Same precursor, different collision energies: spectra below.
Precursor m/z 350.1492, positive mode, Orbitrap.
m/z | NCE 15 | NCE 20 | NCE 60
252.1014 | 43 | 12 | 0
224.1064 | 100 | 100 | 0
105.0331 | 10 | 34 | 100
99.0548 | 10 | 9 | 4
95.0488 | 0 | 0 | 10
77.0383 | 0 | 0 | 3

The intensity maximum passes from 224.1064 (C15H14NO+) at low energy to 105.0331 (C7H5O+) at high energy.
{"adduct": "[M+H]+", "fragments": "252.1014 C16H14NO2+, 224.1064 C15H14NO+, 105.0331 C7H5O+, 99.0548 C4H7N2O+", "formula": "C20H19N3O3", "smiles": "C(Cc1ccccc1)(NC(=O)c1ccccc1)C(=O)Nc1cc(C)on1"}
